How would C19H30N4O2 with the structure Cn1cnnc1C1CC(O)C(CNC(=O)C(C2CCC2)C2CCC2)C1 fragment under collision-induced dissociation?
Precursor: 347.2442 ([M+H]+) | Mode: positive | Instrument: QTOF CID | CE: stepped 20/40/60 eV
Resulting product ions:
| m/z | rel. int. | ion |
|---|---|---|
| 79.055 | 6 | C6H7+ |
| 81.070 | 11 | C6H9+ |
| 84.056 | 5 | C3H6N3+ |
| 146.072 | 2 | C8H8N3+ |
| 147.080 | 4 | C10H11O+ |
| 150.103 | 3 | C8H12N3+ |
| 162.103 | 37 | C9H12N3+ |
| 179.130 | 29 | C9H15N4+ |
| 180.118 | 12 |  |
| 197.141 | 67 | C9H17N4O+ |
| 329.235 | 16 | C19H29N4O+ |
| 347.245 | 100 | C19H31N4O2+ |
Ion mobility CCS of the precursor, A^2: 187.4
